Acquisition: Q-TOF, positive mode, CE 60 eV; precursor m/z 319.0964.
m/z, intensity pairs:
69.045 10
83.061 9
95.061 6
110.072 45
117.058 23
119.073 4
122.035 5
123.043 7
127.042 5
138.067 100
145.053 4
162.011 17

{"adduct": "[M+H]+", "formula": "C15H15ClN4O2", "smiles": "Cc1cc(NC(=O)C(=O)N2CCc3cc(Cl)ccc32)nn1C", "name": "2-(5-chloro-2,3-dihydro-1H-indol-1-yl)-N-(1,5-dimethyl-1H-pyrazol-3-yl)-2-oxoacetamide"}
